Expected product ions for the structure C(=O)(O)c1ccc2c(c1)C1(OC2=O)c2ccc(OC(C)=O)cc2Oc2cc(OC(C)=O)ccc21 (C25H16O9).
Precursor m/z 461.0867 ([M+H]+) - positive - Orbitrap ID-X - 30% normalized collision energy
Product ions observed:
Abundant [over 30%]: [377.065]
Less abundant [5 to 30%]: [419.076]
Low abundance [up to 5%]: [119.085]
